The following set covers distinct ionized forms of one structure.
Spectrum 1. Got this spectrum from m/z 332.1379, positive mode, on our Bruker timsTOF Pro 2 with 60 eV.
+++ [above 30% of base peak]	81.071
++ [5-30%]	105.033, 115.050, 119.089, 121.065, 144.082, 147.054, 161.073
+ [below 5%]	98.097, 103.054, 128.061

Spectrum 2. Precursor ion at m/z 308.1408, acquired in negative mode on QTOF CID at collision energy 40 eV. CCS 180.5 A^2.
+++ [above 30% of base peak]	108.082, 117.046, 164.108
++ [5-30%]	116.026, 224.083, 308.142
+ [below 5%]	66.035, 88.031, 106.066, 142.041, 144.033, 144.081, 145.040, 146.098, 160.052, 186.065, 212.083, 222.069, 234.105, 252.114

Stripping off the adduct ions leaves 309.1487 from 332.1379 as [M+Na]+, 309.1481 from 308.1408 as [M-H]-.
formula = C18H19N3O2
fragments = from the [M+Na]+ precursor, 147.054 C8H7N2O+, 144.082 C10H10N+, 121.065 C8H9O+, 105.033 C7H5O+, 81.071 C6H9+
smiles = CCc1ccc(C2CCCN2C(=O)c2n[nH]c3ccccc23)o1
